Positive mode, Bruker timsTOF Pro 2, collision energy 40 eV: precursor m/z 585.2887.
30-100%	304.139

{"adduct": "[2M+Na]+", "formula": "C12H19N5O3", "fragments": "304.139 C12H19N5NaO3+"}
